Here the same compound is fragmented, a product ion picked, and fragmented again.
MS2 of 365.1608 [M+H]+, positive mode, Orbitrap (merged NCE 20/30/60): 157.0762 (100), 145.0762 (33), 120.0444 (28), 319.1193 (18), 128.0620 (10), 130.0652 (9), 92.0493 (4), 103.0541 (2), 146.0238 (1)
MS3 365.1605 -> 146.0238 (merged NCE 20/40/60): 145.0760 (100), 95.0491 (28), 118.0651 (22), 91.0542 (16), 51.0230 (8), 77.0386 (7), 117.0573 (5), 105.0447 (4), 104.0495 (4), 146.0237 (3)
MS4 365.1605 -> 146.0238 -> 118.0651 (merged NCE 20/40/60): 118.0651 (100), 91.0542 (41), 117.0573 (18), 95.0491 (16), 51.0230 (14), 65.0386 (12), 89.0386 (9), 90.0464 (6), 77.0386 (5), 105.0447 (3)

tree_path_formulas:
C20H21N4O3+ -(C12H17N3O)-> C8H4NO2+
1. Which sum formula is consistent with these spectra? C20H20N4O3
2. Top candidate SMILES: CCOC(=O)c1ccc(NC(=O)NCc2ccc(-n3cccn3)cc2)cc1
3. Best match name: Ethyl 4-((4-pyrazol-1-ylphenyl)methylcarbamoylamino)benzoate
